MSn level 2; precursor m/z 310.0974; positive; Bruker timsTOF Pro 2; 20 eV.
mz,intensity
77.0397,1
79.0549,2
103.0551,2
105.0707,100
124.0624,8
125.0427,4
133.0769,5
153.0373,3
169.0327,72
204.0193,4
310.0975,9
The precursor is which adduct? [M+H]+. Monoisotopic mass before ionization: 309.0896. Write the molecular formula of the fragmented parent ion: C12H16N5O3S+. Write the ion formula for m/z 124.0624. C4H6N5+. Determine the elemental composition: C12H15N5O3S. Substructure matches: amide, sulfonamide, benzene ring. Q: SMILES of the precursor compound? CNC(=O)c1nn[nH]c1NS(=O)(=O)c1ccc(C)cc1C.
